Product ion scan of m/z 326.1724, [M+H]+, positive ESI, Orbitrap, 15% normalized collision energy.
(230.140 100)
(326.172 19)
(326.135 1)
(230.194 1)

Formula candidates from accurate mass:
C16H19N7O (0.0 ppm), C8H20F5N7O (+0.5 ppm), C14H28ClNO5 (-1.5 ppm), C15H29ClFNOS (+2.7 ppm), C21H21F2N (+2.8 ppm); 17 CHNOPSFCl formulas within 5 ppm
What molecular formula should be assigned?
C16H19N7O
What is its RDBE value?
11
Proposed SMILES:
Cc1nnc2c(N3CCCC(COc4ncccn4)C3)nccn12
